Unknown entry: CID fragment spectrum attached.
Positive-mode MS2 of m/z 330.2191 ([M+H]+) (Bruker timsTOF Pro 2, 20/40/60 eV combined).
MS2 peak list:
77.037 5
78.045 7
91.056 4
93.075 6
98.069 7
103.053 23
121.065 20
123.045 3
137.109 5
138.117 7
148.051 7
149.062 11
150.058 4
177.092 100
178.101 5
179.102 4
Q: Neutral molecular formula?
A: C19H27N3O2
Q: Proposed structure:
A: c12cc(OCC)ccc1OCCC2NCc1cnn(CC(C)C)c1
Q: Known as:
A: 6-ethoxy-N-{[1-(2-methylpropyl)-1H-pyrazol-4-yl]methyl}-3,4-dihydro-2H-1-benzopyran-4-amine
